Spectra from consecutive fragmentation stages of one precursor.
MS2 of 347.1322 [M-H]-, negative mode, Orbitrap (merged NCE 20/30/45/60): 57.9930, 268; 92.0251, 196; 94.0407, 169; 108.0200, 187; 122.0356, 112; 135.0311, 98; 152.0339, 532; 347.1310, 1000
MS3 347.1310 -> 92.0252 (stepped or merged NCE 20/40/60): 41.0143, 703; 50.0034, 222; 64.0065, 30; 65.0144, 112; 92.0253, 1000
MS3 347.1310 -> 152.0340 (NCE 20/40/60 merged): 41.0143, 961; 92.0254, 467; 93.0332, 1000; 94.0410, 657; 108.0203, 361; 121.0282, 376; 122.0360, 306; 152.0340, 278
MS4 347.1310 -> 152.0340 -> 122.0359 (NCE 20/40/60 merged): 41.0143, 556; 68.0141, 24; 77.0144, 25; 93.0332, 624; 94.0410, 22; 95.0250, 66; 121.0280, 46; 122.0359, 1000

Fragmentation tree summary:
C17H17F2N4O2- -(C13H15F2NO2)-> C4H2N3-
C17H17F2N4O2- -(C12H13F2)-> C5H4N4O2- -(NO)-> C5H4N3O-
Empirical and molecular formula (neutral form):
C17H18F2N4O2
Which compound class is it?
Diazines / Pyrimidines and pyrimidine derivatives
Structure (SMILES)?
O=C(NO)c1cnc(NC2(c3ccccc3)CCC(F)(F)CC2)nc1
